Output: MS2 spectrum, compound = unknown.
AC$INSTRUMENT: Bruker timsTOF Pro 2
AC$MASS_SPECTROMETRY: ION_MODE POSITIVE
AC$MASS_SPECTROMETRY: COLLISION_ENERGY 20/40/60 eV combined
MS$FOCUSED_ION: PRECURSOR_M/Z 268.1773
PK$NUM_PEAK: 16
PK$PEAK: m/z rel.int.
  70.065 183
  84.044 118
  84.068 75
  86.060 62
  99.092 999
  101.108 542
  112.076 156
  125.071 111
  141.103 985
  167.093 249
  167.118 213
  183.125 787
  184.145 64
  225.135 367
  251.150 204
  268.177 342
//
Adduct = [M+H]+
Neutral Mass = 267.1695
Precursor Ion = C12H22N5O2+
Fragments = 183.125 C8H15N4O+; 141.103 C7H13N2O+; 99.092 C5H11N2+
Formula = C12H21N5O2
Rdbe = 5
Groups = amide, primary amine, tertiary amine, piperazine
Smiles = Cc1nc(CN2CCN(C(=O)CC(C)N)CC2)no1
Name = 3-amino-1-{4-[(5-methyl-1,2,4-oxadiazol-3-yl)methyl]piperazin-1-yl}butan-1-one
